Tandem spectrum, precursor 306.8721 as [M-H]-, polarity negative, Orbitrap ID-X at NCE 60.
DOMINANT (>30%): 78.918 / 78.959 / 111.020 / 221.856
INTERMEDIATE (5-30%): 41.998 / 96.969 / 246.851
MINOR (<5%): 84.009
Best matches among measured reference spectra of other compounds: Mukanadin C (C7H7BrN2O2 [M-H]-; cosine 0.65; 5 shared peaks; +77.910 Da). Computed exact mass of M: 307.8796. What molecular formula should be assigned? C7H6Br2N2O2. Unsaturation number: 5.
